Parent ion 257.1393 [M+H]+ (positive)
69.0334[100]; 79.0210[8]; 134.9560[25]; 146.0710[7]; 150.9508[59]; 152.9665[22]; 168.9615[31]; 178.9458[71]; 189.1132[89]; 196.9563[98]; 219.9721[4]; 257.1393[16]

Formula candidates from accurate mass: C14H24S2 (+0.3 ppm), C14H16N4O (-1.5 ppm), C6H18ClFN8 (-2.6 ppm), C11H22F2O2S (+4.6 ppm); 8 CHNOPSFCl formulas within 5 ppm
Neutral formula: C14H16N4O
What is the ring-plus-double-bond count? 9
Instrument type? Orbitrap ID-X
Energy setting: NCE 20
